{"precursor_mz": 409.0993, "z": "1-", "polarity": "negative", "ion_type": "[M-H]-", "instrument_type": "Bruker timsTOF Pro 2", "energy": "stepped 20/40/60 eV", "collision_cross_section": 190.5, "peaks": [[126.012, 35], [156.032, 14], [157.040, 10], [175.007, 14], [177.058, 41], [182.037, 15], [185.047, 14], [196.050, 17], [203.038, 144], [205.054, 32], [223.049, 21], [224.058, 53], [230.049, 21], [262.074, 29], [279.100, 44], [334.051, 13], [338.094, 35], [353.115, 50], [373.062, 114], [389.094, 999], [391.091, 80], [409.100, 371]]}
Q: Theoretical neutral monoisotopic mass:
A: 410.1058
Q: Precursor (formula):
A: C20H15ClFN6O-
Q: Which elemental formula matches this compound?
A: C20H16ClFN6O
Q: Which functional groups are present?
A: amide, benzene ring, pyrazole, aryl fluoride, aryl chloride
Q: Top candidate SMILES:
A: CCc1c(C(=O)Nc2cc(-c3nc[nH]n3)ccc2F)cnn1-c1cccc(Cl)c1
